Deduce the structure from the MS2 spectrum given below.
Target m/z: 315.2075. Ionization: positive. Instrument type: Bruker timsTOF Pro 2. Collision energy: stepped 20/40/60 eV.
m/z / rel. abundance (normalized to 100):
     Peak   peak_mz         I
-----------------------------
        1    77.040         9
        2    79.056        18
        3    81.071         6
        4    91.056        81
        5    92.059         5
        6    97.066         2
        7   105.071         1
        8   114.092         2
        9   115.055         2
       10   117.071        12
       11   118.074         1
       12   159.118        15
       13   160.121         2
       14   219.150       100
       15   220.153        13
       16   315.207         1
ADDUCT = [M+H]+
FORMULA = C19H26N2O2
SMILES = O=C(NC1C=CC(CO)C1)NC(CC1CCC1)c1ccccc1
